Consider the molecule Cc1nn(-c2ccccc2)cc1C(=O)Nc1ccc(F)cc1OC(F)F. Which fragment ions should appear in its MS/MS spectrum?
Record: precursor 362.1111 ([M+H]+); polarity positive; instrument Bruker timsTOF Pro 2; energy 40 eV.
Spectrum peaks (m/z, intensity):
- Abundant, over 30%: 144.045,159.092 [C10H11N2+],185.071 [C11H9N2O+]
- Less abundant, 5 to 30%: 77.039,116.050,118.066,156.026 [C7H4F2NO+],277.078,362.112 [C18H15F3N3O2+]
- Low abundance, up to 5%: 108.025,184.021 [C8H4F2NO2+],205.077,228.028,294.104 [C17H13FN3O+]
